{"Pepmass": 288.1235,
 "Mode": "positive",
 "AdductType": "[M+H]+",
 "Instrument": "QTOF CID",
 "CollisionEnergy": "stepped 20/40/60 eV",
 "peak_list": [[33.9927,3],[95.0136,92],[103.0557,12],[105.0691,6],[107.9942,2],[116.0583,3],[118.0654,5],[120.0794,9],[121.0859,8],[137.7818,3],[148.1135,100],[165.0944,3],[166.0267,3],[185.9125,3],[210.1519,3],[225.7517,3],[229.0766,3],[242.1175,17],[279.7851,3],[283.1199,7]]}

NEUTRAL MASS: 287.1158
PRECURSOR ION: C16H18NO4+
FRAGMENTS: 242.1175 C15H16NO2+; 148.1135 C10H14N+; 95.0136 C5H3O2+
NEUTRAL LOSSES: CH2O2 (formic acid (or H2O + CO)) to 242.1175
DIAGNOSTIC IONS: 120.0794 = phenylalanine immonium
FORMULA: C16H17NO4
RDBE: 9
GROUPS: carboxylic acid, amide, benzene ring, furan
SMILES: CCN(C(=O)c1ccoc1)C(Cc1ccccc1)C(=O)O
